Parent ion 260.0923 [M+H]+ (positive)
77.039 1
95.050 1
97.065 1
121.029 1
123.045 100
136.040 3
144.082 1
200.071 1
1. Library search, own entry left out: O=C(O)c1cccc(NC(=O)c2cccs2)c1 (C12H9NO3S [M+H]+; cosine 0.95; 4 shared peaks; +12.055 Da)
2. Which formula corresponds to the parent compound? C14H13NO4
3. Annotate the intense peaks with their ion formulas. 123.045 C7H7O2+
4. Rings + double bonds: 9
5. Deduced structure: Cc1cc(C)c(C(=O)Nc2cccc(C(=O)O)c2)o1
6. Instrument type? Bruker timsTOF Pro 2
7. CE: 40 eV
8. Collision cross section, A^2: 161.9
